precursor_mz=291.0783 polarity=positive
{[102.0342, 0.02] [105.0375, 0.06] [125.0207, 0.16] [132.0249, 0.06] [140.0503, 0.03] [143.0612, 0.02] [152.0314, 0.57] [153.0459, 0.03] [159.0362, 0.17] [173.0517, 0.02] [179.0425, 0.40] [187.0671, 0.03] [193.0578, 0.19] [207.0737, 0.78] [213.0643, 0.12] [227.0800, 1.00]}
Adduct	[M+H]+
Formula	C12H13F3N2OS
Fragments	227.0800 C11H10F3N2+, 213.0643 C10H8F3N2+, 187.0671 C11H8FN2+, 132.0249 C8H3FN+, 105.0375 C4H9OS+
Smiles	CC(CS(C)=O)Nc1cc(C#N)ccc1C(F)(F)F
Instrument	Bruker timsTOF Pro 2
Collision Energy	20/40/60 eV combined
Ccs	159.4
